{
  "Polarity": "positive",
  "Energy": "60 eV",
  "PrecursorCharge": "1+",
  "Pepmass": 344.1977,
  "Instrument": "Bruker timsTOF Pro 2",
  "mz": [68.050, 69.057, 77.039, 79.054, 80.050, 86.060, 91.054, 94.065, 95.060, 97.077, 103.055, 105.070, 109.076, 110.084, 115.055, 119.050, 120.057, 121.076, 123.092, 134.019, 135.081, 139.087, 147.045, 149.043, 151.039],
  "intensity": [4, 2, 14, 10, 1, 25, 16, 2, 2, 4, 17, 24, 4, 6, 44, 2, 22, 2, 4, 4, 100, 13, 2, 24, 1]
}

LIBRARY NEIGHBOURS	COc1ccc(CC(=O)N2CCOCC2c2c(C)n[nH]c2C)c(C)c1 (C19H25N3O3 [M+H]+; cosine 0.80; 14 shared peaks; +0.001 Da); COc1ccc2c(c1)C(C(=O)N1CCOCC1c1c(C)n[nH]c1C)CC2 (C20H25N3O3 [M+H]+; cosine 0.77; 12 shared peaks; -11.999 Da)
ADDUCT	[M+H]+
NEUTRAL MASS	343.1896
FORMULA	C19H25N3O3
FRAGMENTS	135.081 C9H11O+; 115.055 C9H7+; 86.060 C4H8NO+
SMILES	COc1cc(CC(=O)N2CCOCC2c2c(C)n[nH]c2C)ccc1C
